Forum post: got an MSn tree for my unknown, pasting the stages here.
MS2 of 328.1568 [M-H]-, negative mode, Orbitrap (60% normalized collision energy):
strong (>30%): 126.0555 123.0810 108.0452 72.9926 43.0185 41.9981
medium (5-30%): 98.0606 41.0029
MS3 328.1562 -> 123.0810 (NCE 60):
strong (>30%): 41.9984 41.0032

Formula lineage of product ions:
C16H23FNO5- -(C8H12FNO4)-> C8H11O-
Top-ranked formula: C16H24FNO5. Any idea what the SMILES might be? FC1(C(=O)N2CCC(C3CCC(C(=O)O)O3)CC2)CCOCC1.
